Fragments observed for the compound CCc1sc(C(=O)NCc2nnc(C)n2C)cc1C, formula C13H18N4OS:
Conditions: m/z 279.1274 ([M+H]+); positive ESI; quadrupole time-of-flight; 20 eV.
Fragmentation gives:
# 5-30%
110.072, 155.033
# 30-100%
153.037, 279.128
